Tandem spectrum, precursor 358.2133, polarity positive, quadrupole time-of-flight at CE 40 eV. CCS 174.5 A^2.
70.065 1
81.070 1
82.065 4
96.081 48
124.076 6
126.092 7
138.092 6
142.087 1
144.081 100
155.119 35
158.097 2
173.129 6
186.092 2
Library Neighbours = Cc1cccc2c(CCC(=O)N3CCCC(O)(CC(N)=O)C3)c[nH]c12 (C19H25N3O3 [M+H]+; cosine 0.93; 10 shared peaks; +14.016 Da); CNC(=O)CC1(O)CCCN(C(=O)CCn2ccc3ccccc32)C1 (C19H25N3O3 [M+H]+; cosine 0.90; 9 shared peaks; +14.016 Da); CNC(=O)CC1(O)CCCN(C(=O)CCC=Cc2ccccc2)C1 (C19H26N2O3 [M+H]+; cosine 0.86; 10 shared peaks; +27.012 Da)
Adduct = [M+H]+
Candidate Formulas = C20H27N3O3 (+2.2 ppm), C10H28FN9O2S (-2.9 ppm), C14H28N7O2P (+5.1 ppm), C18H26F3N3O (+9.0 ppm); 41 CHNOPSFCl formulas within 10 ppm
Formula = C20H27N3O3
Fragments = 173.129 C8H17N2O2+; 155.119 C8H15N2O+; 144.081 C10H10N+; 138.092 C8H12NO+; 126.092 C7H12NO+; 124.076 C7H10NO+; 96.081 C6H10N+; 82.065 C5H8N+
Smiles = CNC(=O)CC1(O)CCCN(C(=O)CCc2cn(C)c3ccccc23)C1
